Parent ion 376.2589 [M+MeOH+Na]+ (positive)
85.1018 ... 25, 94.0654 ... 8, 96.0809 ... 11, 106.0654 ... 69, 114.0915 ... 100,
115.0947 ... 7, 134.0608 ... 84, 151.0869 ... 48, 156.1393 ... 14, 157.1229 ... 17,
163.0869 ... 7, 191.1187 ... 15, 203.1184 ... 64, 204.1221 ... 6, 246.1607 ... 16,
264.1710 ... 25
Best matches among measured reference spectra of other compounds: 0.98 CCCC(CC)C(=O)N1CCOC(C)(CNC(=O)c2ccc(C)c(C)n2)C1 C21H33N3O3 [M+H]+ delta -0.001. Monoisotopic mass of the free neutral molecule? 321.2416. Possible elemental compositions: C16H36NO3P (+0.6 ppm), C15H32FN3O3 (+2.2 ppm), C15H35N3O2S (-4.8 ppm), C18H31N3O2 (+5.7 ppm), C13H32ClN7 (+8.4 ppm); 9 CHNOPSFCl formulas within 10 ppm. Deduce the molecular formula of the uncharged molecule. C18H31N3O2. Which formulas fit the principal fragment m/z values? 134.0608 C8H8NO+, 114.0915 C6H12NO+, 106.0654 C7H8N+. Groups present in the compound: tertiary amine; morpholine; pyrazole. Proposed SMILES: CCc1nn(C)c(CC)c1CN1CC(CC)OC2(CCOC2)C1. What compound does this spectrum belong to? 9-[(3,5-diethyl-1-methyl-1H-pyrazol-4-yl)methyl]-7-ethyl-2,6-dioxa-9-azaspiro[4.5]decane. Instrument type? Bruker timsTOF Pro 2. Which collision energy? 40 eV. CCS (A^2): 195.5.
